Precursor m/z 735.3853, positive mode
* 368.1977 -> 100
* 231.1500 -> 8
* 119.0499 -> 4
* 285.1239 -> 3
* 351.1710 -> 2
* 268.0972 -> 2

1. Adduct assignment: [2M+H]+
2. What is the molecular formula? C21H25N3O3
3. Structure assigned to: 2-({3-[4-(methylamino)piperidine-1-carbonyl]phenyl}methoxy)benzamide
4. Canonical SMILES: c1(C(N)=O)ccccc1OCc1cccc(C(=O)N2CCC(NC)CC2)c1
5. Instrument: Bruker timsTOF Pro 2
6. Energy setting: stepped 20/40/60 eV
7. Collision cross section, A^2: 261.2
